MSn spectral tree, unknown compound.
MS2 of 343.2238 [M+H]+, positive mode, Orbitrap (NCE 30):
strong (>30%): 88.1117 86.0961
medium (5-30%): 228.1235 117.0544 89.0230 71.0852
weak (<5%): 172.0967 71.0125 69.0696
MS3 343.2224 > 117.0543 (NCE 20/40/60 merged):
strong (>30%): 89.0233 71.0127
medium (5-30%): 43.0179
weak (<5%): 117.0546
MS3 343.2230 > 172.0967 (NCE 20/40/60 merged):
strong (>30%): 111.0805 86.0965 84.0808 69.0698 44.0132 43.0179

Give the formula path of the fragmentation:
C17H31N2O5+ -(C12H22N2O2)-> C5H9O3+
C17H31N2O5+ -(C9H17NO2)-> C8H14NO3+
formula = C17H30N2O5
name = Aloxistatin
smiles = CCOC(=O)C1OC1C(=O)NC(CC(C)C)C(=O)NCCC(C)C
